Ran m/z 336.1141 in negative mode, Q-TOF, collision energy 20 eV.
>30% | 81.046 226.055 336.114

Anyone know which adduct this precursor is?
[M-H]-
Predicted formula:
C14H19N5O3S
Assigned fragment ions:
226.055 C10H12NO3S-
Report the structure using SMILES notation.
CCOc1ccc(S(=O)(=O)NC(C)c2nnnn2C2CC2)cc1
